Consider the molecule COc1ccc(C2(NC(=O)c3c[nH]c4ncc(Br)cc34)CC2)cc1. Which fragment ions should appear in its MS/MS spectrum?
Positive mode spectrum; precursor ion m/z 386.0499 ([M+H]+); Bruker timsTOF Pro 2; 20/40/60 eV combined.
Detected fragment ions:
91.055 = 8, 116.038 = 6, 118.053 = 15, 144.032 = 7, 147.081 = 5, 148.077 = 4
162.091 = 5, 164.108 = 30, 194.953 = 4, 196.973 = 13, 209.976 = 5, 222.951 = 95
225.001 = 5, 239.978 = 5, 252.996 = 6, 386.052 = 100
